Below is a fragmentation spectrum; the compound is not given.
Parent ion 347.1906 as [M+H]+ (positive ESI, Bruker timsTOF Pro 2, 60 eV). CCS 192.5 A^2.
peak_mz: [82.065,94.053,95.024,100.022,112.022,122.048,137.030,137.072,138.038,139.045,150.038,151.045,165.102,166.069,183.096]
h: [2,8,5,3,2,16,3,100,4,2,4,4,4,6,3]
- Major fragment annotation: 166.069 C9H12NS+, 165.102 C9H13N2O+, 151.045 C8H9NS+, 150.038 C8H8NS+, 138.038 C7H8NS+, 137.072 C7H9N2O+, 122.048 C6H6N2O+, 94.053 C5H6N2+
- Give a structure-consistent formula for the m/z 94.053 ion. C5H6N2+
- Neutral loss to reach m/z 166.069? C9H15N3O
- Give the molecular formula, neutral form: C18H26N4OS
- rdbe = 8
- Annotated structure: CCn1nc(C(C)C)cc1C(=O)N1CCC(c2ncc(C)s2)CC1
